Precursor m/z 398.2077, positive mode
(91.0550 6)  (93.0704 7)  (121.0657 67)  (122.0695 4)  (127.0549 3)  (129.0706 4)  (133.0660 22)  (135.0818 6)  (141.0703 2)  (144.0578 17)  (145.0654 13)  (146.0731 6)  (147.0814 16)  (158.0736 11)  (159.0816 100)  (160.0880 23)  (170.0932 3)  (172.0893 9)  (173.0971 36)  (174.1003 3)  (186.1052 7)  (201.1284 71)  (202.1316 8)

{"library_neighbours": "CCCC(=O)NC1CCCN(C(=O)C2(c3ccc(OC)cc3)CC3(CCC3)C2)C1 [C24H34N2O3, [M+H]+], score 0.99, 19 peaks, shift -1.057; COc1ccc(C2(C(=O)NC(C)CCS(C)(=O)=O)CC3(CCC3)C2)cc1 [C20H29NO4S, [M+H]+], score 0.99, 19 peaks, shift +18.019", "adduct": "[M+H]+", "formula": "C22H27N3O4", "fragments": "201.1284 C14H17O+, 173.0971 C12H13O+, 159.0816 C11H11O+, 147.0814 C10H11O+, 145.0654 C10H9O+, 133.0660 C9H9O+, 121.0657 C8H9O+, 93.0704 C7H9+", "name": "4-[2-(4-methoxyphenyl)spiro[3.3]heptane-2-carbonyl]-2-(5-methyl-1,3,4-oxadiazol-2-yl)morpholine", "smiles": "COc1ccc(C2(C(=O)N3CCOC(c4nnc(C)o4)C3)CC3(CCC3)C2)cc1", "instrument": "Bruker timsTOF Pro 2", "collision_energy": "40 eV", "ccs": "190.6"}
